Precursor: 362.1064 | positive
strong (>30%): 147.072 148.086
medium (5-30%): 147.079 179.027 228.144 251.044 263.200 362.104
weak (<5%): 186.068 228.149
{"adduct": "[M+H]+", "formula": "C18H19NO5S", "smiles": "O=S(=O)(NCC1CCOc2ccccc21)c1cccc2c1OCCO2", "instrument": "Bruker timsTOF Pro 2", "collision_energy": "20 eV", "ccs": "187.3"}
